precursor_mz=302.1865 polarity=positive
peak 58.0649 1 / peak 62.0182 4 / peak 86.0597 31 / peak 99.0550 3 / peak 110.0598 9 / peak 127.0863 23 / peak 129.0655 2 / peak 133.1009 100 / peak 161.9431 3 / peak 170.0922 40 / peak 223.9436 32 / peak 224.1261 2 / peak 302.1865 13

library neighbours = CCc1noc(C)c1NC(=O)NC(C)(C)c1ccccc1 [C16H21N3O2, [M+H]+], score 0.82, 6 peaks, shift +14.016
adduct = [M+H]+
candidate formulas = C17H23N3O2 (+0.7 ppm), C14H27ClF3N (+2.7 ppm), C12H23F4N3O (+5.0 ppm); 10 CHNOPSFCl formulas within 5 ppm
formula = C17H23N3O2
fragments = 170.0922 C7H12N3O2+; 133.1009 C10H13+; 127.0863 C6H11N2O+; 110.0598 C6H8NO+
smiles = CCc1onc(C)c1NC(=O)NC(C)c1cc(C)cc(C)c1
instrument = Orbitrap ID-X
collision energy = 15% (normalized)
